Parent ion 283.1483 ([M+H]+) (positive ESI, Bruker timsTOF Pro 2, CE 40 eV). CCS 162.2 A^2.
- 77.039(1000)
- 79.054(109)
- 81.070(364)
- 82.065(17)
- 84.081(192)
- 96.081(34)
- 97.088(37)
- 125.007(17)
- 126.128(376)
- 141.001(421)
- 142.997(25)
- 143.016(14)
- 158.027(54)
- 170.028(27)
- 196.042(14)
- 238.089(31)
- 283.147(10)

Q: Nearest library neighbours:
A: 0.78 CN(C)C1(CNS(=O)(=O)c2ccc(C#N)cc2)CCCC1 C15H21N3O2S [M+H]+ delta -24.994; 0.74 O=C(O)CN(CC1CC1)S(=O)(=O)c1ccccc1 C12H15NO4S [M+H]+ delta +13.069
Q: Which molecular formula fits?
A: C14H22N2O2S
Q: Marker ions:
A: 77.039 = phenyl
Q: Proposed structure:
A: CN(C)C1CCCCC1NS(=O)(=O)c1ccccc1
